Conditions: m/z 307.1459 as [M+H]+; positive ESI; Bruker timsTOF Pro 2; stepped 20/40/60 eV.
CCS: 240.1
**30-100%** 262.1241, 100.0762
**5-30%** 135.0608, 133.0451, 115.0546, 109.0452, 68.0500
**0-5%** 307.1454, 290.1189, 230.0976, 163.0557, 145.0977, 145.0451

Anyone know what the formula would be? C16H19FN2O3
Structure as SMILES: COC1CC(C(N)=O)N(C(=O)CC=Cc2ccc(F)cc2)C1
